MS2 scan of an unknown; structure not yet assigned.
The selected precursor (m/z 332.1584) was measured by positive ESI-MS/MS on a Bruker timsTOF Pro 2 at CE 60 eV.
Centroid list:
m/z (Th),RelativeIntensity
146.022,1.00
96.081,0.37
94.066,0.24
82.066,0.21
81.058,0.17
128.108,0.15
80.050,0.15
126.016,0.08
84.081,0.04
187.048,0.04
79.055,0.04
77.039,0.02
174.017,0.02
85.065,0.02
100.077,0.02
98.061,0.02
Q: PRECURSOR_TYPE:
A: [M+H]+
Q: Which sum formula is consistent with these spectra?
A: C15H20F3N3O2
Q: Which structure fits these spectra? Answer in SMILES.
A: N1(C)CC(OC)CC1CN(C)C(=O)c1ncccc1C(F)(F)F
Q: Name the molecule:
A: N-{[(2S,4S)-4-methoxy-1-methylpyrrolidin-2-yl]methyl}-N-methyl-3-(trifluoromethyl)pyridine-2-carboxamide
